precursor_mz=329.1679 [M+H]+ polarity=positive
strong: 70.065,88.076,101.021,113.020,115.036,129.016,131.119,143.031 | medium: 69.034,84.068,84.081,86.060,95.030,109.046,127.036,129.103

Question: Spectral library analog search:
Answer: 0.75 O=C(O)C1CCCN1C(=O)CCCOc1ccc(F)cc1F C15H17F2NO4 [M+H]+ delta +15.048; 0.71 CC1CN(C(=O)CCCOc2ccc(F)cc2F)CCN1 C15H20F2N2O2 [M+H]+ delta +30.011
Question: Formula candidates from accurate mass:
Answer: C9H22F2N8OS (+0.3 ppm), C16H22F2N2O3 (+2.4 ppm), C14H19F3N6 (-5.2 ppm), C13H29ClN2O3S (+5.7 ppm); 42 CHNOPSFCl formulas within 10 ppm
Question: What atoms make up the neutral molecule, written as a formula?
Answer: C16H22F2N2O3
Question: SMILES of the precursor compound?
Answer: O=C(CCCOc1ccc(F)cc1F)N1CCN(CCO)CC1
Question: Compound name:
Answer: 4-(2,4-difluorophenoxy)-1-[4-(2-hydroxyethyl)piperazin-1-yl]butan-1-one
Question: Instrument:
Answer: Bruker timsTOF Pro 2
Question: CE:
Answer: 60 eV
Question: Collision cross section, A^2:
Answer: 173.6
